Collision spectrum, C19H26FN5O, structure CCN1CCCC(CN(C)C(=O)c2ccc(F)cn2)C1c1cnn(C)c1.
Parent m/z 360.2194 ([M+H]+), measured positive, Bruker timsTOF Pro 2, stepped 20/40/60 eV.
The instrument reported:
95.0607 58
96.0246 61
108.0809 11
120.0683 8
124.0198 43
124.1123 14
135.0922 64
149.1078 11
161.1076 11
167.0617 27
192.1496 25
206.1656 100
287.1662 28
315.1612 8
342.2104 21
360.2207 72
Ion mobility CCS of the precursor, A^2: 185.7
